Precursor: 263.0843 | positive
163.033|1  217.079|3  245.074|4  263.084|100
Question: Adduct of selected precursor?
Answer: [M+H]+
Question: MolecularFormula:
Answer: C13H14N2O2S
Question: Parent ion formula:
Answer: C13H15N2O2S+
Question: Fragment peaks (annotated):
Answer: 245.074 C13H13N2OS+, 217.079 C12H13N2S+
Question: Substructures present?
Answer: carboxylic acid, benzene ring, piperidine, thiazole
Question: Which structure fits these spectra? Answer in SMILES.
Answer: O=C(O)C1CCN(c2nc3ccccc3s2)CC1
Question: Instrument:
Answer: Orbitrap ID-X
Question: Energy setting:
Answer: 20% (normalized)
